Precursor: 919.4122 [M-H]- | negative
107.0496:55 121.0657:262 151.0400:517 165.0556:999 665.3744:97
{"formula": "C50H64O16", "fragments": "165.0556 C9H9O3-, 121.0657 C8H9O-", "class": "Phenylpropanoids and polyketides > Macrolides and analogues", "name": "Deschlorothricin", "smiles": "COc1cccc(C)c1C(=O)OC1CC(OC2C(O)CC(OC3CCCC4C3C=CC3CCCCC=CC5C=C(C(=O)O)C(C)CC56OC(=O)C(=C6O)OC(=O)C34C)OC2C)OC(C)C1O", "instrument": "Orbitrap ID-X", "collision_energy": "NCE 30%"}
